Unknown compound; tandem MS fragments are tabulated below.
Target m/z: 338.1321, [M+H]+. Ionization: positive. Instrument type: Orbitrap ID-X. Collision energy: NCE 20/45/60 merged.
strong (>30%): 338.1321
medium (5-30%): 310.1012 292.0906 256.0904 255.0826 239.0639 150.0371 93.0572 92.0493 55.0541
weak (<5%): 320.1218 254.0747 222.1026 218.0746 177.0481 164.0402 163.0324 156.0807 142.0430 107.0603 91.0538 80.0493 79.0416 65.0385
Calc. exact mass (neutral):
337.1249
Elemental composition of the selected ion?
C19H20N3OS+
Fragmentation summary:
310.1012 C17H16N3OS+; 292.0906 C17H14N3S+; 256.0904 C14H14N3S+; 239.0639 C14H11N2S+; 150.0371 C8H8NS+; 93.0572 C6H7N+; 92.0493 C6H6N+; 55.0541 C4H7+
Propose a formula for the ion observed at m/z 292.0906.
C17H14N3S+
Neutral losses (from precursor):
C2H4 (ethylene) to 310.1012
Which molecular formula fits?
C19H19N3OS
Rings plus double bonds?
12
Which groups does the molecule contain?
amide; benzene ring; pyridine; thiazole
Proposed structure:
Cc1cccc2sc(N(Cc3cccnc3)C(=O)C3CCC3)nc12
